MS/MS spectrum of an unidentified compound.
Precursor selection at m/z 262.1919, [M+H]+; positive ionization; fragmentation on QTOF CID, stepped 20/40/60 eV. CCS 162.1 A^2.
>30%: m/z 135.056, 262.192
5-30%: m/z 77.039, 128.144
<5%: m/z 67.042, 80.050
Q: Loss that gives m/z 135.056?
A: C8H17N
Q: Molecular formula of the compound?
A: C15H23N3O
Q: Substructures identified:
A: amide; pyrazole
Q: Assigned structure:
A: C(=O)(c1n[nH]c2c1CCC2)N1CCCC(CC)CC1
